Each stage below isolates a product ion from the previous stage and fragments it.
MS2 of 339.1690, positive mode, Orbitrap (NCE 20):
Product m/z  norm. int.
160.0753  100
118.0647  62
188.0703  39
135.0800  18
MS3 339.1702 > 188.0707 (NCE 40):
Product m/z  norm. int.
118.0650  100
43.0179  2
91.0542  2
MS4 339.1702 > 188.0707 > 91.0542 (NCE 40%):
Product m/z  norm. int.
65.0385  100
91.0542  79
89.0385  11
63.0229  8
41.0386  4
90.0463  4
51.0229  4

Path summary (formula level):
C20H23N2O3+ -(C9H13NO)-> C11H10NO2+ -(C4H3NO2)-> C7H7+
{"adduct": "[M+H]+", "formula": "C20H22N2O3", "smiles": "c1(C)cc(CNC(=O)C2Cc3ccccc3N2C(C)=O)cc(OC)c1"}
